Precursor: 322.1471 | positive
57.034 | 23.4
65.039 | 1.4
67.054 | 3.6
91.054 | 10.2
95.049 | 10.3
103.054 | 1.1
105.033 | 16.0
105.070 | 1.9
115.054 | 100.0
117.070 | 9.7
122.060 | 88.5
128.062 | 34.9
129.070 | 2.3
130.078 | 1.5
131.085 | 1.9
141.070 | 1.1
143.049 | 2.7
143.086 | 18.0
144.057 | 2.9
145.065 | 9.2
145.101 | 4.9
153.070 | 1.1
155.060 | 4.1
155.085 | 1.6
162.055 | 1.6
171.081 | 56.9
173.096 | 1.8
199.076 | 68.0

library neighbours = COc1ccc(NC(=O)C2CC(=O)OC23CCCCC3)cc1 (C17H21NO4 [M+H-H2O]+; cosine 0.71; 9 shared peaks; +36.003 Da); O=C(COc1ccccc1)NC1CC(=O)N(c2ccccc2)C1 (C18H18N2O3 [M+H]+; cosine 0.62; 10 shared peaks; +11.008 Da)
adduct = [M+H-H2O]+
neutral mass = 339.1495
formula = C18H18FN5O
instrument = Orbitrap ID-X
collision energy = 60% (normalized)
